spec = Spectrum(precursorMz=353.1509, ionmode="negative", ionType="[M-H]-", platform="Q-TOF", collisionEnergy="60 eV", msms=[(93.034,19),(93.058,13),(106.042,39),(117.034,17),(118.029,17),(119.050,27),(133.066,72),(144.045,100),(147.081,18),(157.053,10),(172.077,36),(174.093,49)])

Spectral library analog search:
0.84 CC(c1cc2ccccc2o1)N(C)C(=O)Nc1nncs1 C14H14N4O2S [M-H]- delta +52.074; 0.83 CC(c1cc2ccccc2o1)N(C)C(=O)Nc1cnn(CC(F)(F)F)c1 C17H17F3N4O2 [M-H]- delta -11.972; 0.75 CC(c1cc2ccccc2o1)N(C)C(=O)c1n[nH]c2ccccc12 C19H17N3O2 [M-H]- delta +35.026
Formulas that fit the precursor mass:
C11H24FN6O4P (+0.3 ppm), C20H22N2O4 (+0.6 ppm), C16H29F2O2PS (-3.4 ppm), C20H22F4O (-7.1 ppm), C15H20F2N6O2 (-9.6 ppm); 66 CHNOPSFCl formulas within 10 ppm
Give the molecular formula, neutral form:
C20H22N2O4
Identify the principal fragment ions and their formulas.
174.093 C11H12NO-; 172.077 C11H10NO-; 133.066 C9H9O-; 119.050 C8H7O-; 106.042 C7H6O-
Any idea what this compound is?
methyl 5-{[1-(1-benzofuran-2-yl)ethyl](methyl)carbamoyl}-2,4-dimethyl-1H-pyrrole-3-carboxylate
Propose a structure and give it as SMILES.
COC(=O)c1c(C)[nH]c(C(=O)N(C)C(C)c2cc3ccccc3o2)c1C
